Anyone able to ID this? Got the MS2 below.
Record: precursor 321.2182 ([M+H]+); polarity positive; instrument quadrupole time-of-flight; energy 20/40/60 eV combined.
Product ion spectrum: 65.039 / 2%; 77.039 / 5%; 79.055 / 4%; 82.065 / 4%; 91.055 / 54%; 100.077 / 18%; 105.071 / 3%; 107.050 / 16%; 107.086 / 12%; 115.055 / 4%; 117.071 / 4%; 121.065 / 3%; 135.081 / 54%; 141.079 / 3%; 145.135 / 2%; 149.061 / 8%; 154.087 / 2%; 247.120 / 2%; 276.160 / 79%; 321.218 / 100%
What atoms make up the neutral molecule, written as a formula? C18H28N2O3
Annotated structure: CCOc1ccccc1CCC(=O)N1CC(O)CC1CN(C)C
